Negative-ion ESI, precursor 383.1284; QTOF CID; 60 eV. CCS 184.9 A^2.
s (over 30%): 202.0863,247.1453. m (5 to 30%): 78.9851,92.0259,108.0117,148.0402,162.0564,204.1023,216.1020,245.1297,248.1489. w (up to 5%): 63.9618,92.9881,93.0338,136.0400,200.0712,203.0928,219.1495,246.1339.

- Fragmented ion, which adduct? [M-H]-
- Give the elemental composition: C17H24N2O6S
- Structure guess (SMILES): C(C1CCCN(C(=O)c2cccc(OCC(=O)O)c2)C1)N(C)S(C)(=O)=O
